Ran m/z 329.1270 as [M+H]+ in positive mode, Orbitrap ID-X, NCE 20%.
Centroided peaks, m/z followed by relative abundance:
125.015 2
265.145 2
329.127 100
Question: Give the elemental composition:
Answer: C16H17ClN6
Question: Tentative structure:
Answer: Clc1ccccc1Cn1nnc2c(N3CCCCC3)ncnc21
